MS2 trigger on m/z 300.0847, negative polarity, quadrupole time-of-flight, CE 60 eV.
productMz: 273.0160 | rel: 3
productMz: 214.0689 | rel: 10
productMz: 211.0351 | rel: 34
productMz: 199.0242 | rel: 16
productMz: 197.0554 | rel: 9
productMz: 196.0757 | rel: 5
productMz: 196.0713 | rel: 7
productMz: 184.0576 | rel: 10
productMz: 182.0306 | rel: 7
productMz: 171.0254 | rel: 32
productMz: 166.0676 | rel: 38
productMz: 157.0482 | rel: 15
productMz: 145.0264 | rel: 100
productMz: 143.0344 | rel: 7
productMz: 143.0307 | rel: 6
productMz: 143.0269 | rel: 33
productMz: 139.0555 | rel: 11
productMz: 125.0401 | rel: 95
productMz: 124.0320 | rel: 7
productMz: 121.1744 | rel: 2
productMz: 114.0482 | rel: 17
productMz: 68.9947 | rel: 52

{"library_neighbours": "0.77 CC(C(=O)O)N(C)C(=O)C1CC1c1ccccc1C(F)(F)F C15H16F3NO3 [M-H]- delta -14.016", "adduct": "[M-H]-", "neutral_mass": "301.0926", "candidate_formulas": "C12H11N7O3 (-1.2 ppm), C17H13F2NO2 (+1.8 ppm), C14H14F3NO3 (-2.0 ppm), C11H15F4NO4 (-5.8 ppm), C10H16N5O4P (-6.7 ppm); 45 CHNOPSFCl formulas within 10 ppm", "formula": "C14H14F3NO3", "smiles": "O=C(O)CN(C)C(=O)C1CC1c1ccccc1C(F)(F)F"}
